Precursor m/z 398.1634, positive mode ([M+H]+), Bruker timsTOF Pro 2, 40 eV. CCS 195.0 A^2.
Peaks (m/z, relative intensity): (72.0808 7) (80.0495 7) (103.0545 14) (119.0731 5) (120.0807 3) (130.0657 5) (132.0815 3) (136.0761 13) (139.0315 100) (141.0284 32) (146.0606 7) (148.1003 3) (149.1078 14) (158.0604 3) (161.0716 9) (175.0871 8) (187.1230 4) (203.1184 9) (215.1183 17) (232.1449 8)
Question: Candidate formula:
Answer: C22H24ClN3O2
Question: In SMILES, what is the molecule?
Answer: CC(C(=O)NCC1CC(=O)N(C2CC2)C1c1ccncc1)c1ccccc1Cl
Question: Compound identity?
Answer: rac-2-(2-chlorophenyl)-N-{[(2R,3S)-1-cyclopropyl-5-oxo-2-(pyridin-4-yl)pyrrolidin-3-yl]methyl}propanamide
